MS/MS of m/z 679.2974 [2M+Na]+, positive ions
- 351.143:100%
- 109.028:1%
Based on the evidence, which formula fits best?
C17H20N4O3
What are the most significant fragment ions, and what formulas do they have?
351.143 C17H20N4NaO3+
What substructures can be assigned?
amide, benzene ring, pyrrolidine, pyrazole
Q: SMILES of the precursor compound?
c1cc(C(=O)N2CCCC2Cn2cccn2)ccc1OCC(N)=O
Instrument:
Bruker timsTOF Pro 2
CE:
60 eV
Collision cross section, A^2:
255.6
